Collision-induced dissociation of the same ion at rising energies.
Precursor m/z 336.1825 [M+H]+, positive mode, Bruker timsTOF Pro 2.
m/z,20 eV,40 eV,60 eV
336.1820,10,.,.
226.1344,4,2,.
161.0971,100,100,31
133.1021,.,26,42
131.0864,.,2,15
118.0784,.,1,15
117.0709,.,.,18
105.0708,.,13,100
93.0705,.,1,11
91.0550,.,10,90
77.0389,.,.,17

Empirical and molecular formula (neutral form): C19H21N5O. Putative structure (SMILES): Cc1ccc(-n2nccc2NC(=O)c2cccc(C(C)(C)C)c2)nn1.
